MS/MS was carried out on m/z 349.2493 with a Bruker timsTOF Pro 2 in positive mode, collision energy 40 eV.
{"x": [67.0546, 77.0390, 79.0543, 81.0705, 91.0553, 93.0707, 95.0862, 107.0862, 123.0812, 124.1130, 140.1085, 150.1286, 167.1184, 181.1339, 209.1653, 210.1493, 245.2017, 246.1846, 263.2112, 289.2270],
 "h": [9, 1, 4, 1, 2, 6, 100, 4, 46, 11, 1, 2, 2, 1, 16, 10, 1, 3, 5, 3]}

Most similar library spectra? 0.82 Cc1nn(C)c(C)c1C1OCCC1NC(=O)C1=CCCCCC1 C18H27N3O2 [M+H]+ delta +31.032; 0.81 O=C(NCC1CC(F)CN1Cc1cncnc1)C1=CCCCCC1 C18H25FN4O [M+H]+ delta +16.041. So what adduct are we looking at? [M+H]+. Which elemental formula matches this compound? C20H32N2O3. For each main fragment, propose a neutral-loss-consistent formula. 209.1653 C12H21N2O+, 123.0812 C8H11O+, 95.0862 C7H11+. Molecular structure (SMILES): COC(C)C(=O)N1CC2(CCC2)CC1CNC(=O)C12CCCCC1C2. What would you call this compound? N-({6-[(2R)-2-methoxypropanoyl]-6-azaspiro[3.4]octan-7-yl}methyl)bicyclo[4.1.0]heptane-1-carboxamide.
